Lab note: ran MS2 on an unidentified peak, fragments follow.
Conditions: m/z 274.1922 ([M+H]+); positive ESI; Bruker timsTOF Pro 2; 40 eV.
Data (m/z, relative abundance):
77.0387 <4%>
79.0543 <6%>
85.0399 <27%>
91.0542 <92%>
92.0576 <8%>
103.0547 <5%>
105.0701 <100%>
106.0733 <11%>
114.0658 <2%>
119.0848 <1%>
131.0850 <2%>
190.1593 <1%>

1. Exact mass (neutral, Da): 273.1841
2. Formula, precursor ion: C16H24N3O+
3. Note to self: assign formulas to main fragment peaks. 105.0701 C8H9+; 103.0547 C8H7+; 91.0542 C7H7+; 85.0399 C3H5N2O+; 79.0543 C6H7+
4. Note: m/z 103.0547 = C8H7+
5. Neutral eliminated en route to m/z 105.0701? C8H15N3O
6. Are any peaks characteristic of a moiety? 91.0542 = benzyl/tropylium; 77.0387 = phenyl
7. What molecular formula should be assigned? C16H23N3O
8. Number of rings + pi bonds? 7
9. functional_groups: secondary amine; benzene ring
10. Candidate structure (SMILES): Cc1nnc(CNC(Cc2ccccc2)C(C)(C)C)o1
